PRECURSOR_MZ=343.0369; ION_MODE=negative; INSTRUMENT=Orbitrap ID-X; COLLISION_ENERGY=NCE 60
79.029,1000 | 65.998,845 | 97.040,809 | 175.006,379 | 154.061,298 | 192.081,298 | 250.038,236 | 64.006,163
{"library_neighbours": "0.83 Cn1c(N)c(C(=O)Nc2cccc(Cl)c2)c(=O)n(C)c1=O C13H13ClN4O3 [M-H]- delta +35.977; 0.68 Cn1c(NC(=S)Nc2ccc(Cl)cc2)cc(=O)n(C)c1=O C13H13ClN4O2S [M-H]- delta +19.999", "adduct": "[M+Cl]-", "formula": "C13H13ClN4O3", "fragments": "79.029 C4H3N2-", "rdbe": "9"}
